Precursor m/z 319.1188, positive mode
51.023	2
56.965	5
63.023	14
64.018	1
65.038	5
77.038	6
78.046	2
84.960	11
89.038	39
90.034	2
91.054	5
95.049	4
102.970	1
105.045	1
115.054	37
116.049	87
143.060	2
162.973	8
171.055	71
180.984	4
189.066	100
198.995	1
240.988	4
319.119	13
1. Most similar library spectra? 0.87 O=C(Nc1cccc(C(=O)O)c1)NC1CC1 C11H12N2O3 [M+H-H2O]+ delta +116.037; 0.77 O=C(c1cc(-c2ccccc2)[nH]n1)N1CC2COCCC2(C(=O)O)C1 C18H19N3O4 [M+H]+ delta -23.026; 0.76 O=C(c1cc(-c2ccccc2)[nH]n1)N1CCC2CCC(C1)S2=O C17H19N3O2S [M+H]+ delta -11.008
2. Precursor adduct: [M+H]+
3. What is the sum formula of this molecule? C18H14N4O2
4. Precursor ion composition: C18H15N4O2+
5. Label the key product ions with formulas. 95.049 C6H7O+, 91.054 C7H7+, 89.038 C7H5+, 77.038 C6H5+, 65.038 C5H5+, 63.023 C5H3+
6. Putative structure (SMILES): COc1ccccc1-c1noc(-c2cc(-c3ccccc3)n[nH]2)n1
7. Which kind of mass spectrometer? Orbitrap ID-X, MSn scans merged into one pseudo-MS2
8. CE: stepped or merged NCE 15/20/30/40/60
